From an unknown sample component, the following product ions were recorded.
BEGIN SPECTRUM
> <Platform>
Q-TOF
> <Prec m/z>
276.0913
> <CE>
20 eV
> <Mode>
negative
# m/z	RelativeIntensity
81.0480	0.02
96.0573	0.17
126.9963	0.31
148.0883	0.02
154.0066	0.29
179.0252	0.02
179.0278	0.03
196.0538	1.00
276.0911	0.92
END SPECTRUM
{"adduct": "[M-H]-", "neutral_mass": "277.0982", "formula": "C14H16ClN3O", "rdbe": "8", "smiles": "Clc1cccc2c1OCCCC2NCc1ncc[nH]1"}
